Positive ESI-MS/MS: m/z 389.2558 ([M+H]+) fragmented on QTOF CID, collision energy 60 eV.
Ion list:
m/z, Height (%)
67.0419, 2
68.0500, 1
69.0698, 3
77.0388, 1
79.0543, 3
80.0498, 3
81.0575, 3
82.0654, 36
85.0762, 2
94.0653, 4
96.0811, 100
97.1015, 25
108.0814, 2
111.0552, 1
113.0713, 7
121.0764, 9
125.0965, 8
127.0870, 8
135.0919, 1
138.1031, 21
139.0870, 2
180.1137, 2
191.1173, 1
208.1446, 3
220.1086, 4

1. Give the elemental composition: C21H32N4O3
2. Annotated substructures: amide, pyrrolidine
3. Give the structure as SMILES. CC(C)c1nnc(C23CCC2CCN3C(=O)CNC(=O)CC2CCCCC2)o1
